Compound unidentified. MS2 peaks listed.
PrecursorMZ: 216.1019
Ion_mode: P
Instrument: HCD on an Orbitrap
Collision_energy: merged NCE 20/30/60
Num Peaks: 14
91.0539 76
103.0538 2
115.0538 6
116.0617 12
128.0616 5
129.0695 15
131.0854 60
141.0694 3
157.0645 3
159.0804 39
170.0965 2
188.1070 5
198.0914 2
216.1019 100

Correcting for [M+H-H2O]+, the parent compound comes out at 216.1019 + 17.0033 = 233.1052 Da.
Only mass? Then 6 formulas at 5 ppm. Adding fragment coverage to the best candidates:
C13H15NO3 0.0 ppm, 100%
C8H16ClN5O +3.6 ppm, 51%
C7H16N5O2P +4.4 ppm, 96%
C10H16FNO4 -4.9 ppm, 36%
m/z 170.0965 unexplained by C7H16N5O2P; explained by C13H15NO3 as C12H12N+.
Scoring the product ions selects C13H15NO3 (mass error 0.0 ppm, RDBE 7).
Top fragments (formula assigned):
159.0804 C11H11O+, loss of C2H3NO
131.0854 C10H11+, loss of C3H3NO2
129.0695 C10H9+, loss of C3H5NO2
116.0617 C9H8+, loss of C4H6NO2
91.0539 C7H7+, loss of C6H7NO2; benzyl/tropylium
Best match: 3-benzyl-1-methyl-2-oxopyrrolidine-3-carboxylic acid (C13H15NO3), SMILES CN1CCC(Cc2ccccc2)(C(=O)O)C1=O
